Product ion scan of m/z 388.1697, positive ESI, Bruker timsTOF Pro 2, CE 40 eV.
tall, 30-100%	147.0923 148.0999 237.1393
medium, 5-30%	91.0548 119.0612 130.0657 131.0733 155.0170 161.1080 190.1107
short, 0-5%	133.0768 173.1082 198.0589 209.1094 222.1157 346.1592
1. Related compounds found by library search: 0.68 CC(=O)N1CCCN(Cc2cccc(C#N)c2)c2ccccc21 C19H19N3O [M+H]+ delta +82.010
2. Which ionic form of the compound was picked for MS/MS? [M+H]+
3. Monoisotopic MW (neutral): 387.1617
4. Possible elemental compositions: C20H25N3O3S (+2.0 ppm), C17H24ClF2N5O (-3.4 ppm), C16H29Cl2F2N3O (-8.1 ppm), C15H23ClFN7O2 (+9.9 ppm); 94 CHNOPSFCl formulas within 10 ppm
5. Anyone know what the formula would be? C20H25N3O3S
6. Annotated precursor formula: C20H26N3O3S+
7. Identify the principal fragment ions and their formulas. 237.1393 C16H17N2+; 148.0999 C9H12N2+; 147.0923 C9H11N2+
8. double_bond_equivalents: 10
9. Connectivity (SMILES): CC(=O)N1CCCN(Cc2cccc(S(=O)(=O)N(C)C)c2)c2ccccc21
